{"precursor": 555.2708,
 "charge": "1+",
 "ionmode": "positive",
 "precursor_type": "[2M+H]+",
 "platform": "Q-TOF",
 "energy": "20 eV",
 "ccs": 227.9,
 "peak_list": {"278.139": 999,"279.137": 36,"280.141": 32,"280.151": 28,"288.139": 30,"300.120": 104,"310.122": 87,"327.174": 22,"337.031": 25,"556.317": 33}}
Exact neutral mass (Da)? 277.1314
Formula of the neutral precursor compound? C15H19NO4
Fragment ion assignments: 278.139 C15H20NO4+
